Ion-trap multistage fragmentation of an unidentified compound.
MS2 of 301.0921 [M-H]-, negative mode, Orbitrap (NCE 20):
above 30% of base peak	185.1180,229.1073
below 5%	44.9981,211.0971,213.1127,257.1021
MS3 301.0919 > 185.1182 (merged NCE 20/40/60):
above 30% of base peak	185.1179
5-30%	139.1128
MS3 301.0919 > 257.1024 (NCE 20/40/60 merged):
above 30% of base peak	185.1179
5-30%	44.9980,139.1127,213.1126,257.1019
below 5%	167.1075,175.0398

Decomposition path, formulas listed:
C13H17O8- -(C3O5)-> C10H17O3-
C13H17O8- -(CO2)-> C12H17O6-
Formula: C13H18O8
Smiles: C=C(C(=O)O)C(CCCCCCOC(=O)C(=O)O)C(=O)O
Name: 2-methylidene-3-(6-oxalooxyhexyl)butanedioic acid
